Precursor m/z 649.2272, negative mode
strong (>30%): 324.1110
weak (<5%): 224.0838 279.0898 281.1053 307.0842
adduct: [2M-H]-
formula: C16H15N5O3
fragments: 324.1110 C16H14N5O3-, 279.0898 C15H11N4O2-
smiles: Cn1c(=O)[nH]c2ncc(-c3cccc(C(=O)NCC(N)=O)c3)cc21
instrument: Bruker timsTOF Pro 2
collision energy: stepped 20/40/60 eV
ccs: 248.3
